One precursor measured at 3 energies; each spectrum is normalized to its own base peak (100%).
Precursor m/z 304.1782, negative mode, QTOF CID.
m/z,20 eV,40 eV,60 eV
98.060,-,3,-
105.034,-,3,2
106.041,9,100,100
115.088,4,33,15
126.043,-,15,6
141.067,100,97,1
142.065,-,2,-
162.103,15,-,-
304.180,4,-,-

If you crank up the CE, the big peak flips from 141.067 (C6H9N2O2-) to 106.041 (C5H4N3-).
Which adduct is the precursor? [M-H]-. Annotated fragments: 162.103 C9H12N3-; 141.067 C6H9N2O2-; 115.088 C5H11N2O-; 106.041 C5H4N3-. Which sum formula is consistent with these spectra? C15H23N5O2. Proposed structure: CCNC(=O)C(C)NC(=O)Nc1cc(C#N)cn1C(C)(C)C. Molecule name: 2-{[(1-tert-butyl-4-cyano-1H-pyrrol-2-yl)carbamoyl]amino}-N-ethylpropanamide.
